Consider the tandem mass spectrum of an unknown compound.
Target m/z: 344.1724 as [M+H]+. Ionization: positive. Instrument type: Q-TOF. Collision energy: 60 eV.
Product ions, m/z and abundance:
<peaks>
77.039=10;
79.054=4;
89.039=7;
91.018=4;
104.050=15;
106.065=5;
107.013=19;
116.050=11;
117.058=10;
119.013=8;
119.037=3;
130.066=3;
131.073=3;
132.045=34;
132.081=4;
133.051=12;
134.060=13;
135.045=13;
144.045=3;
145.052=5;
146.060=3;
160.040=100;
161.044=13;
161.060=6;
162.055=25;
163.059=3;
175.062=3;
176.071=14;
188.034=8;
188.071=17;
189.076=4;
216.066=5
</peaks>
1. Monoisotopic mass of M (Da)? 343.1644
2. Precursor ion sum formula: C17H22N5O3+
3. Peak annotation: 135.045 C8H7O2+; 107.013 C6H3O2+; 77.039 C6H5+
4. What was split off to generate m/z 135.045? C9H15N5O
5. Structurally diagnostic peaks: 77.039 = phenyl
6. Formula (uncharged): C17H21N5O3
7. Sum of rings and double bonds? 10
8. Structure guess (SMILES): Cc1c(C(=O)NCC(N)C2CC2)nnn1-c1ccc2c(c1)OCCO2
9. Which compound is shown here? N-(2-amino-2-cyclopropylethyl)-1-(2,3-dihydro-1,4-benzodioxin-6-yl)-5-methyl-1H-1,2,3-triazole-4-carboxamide
